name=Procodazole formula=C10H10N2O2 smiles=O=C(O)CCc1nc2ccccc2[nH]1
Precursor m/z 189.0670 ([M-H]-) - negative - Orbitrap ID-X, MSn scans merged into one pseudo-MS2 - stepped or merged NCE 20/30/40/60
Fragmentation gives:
[145.077,100] [130.053,57] [143.061,32] [189.066,21] [171.056,15] [117.046,10] [162.043,4] [141.046,4]
[41.003,4]
